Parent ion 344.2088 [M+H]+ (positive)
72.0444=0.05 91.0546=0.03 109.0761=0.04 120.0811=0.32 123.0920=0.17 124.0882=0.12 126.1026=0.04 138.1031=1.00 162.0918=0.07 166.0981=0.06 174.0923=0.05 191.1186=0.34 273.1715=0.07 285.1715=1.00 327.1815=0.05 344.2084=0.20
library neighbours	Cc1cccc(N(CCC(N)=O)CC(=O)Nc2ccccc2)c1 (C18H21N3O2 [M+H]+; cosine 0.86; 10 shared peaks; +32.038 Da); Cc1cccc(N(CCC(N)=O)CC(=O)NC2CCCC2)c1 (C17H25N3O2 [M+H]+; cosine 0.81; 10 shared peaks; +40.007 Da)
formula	C18H25N5O2
smiles	Cc1cccc(N(CCC(N)=O)CC(=O)Nc2c(C)nn(C)c2C)c1
instrument	Bruker timsTOF Pro 2
collision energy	stepped 20/40/60 eV
ccs	186.5
